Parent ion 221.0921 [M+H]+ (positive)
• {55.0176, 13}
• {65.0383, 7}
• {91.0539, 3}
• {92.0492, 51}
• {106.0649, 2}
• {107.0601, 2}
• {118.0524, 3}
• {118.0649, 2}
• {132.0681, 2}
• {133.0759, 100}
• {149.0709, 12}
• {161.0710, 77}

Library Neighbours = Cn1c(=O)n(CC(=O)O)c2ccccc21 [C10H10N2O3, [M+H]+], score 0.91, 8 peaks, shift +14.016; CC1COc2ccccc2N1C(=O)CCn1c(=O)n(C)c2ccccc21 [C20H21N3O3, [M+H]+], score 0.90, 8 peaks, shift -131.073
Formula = C11H12N2O3
Fragments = 161.0710 C9H9N2O+, 133.0759 C8H9N2+, 55.0176 C3H3O+
Rdbe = 7
Smiles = Cn1c(=O)n(CCC(=O)O)c2ccccc21
Instrument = Orbitrap ID-X
Collision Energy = 60% (normalized)
